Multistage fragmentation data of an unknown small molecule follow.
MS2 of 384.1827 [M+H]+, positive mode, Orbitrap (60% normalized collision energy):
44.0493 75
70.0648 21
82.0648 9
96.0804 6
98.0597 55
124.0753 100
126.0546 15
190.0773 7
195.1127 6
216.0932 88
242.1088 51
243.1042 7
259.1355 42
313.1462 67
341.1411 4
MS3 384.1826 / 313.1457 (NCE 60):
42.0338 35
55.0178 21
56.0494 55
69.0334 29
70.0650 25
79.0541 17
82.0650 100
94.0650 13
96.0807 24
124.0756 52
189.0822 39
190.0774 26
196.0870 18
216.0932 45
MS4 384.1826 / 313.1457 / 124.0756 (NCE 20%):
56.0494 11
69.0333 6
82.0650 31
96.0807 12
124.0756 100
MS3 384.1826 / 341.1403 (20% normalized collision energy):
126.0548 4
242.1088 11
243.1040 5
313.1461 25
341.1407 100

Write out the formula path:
C20H23FN5O2+, minus C3H5NO gives C17H18FN4O+, minus C10H8FN3 gives C7H10NO+
C20H23FN5O2+, minus C2H5N gives C18H18FN4O2+
Which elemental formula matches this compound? C20H22FN5O2
Elucidated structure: CN1CC(C(=O)N2CCN(c3ncnc(-c4ccccc4)c3F)CC2)CC1=O
